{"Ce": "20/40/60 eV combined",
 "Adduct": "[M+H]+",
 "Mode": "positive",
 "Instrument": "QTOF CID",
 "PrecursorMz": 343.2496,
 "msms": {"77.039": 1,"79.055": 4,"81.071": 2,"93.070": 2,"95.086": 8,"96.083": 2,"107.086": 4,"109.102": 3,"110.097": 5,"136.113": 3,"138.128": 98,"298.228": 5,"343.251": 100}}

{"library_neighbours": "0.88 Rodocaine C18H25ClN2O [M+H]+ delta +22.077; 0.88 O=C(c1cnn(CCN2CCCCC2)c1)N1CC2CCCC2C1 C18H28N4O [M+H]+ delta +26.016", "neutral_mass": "342.2420", "formula": "C20H30N4O", "fragments": "298.228 C19H28N3+, 138.128 C9H16N+, 110.097 C7H12N+, 109.102 C8H13+, 107.086 C8H11+, 95.086 C7H11+, 79.055 C6H7+", "groups": "amide, tertiary amine, aniline nitrogen, benzene ring, piperidine", "name": "2-[7-({1-methyl-octahydro-1H-cyclopenta[b]pyridin-4-yl}amino)-1,2,3,4-tetrahydroisoquinolin-2-yl]acetamide", "smiles": "CN1CCC(Nc2ccc3c(c2)CN(CC(N)=O)CC3)C2CCCC21"}
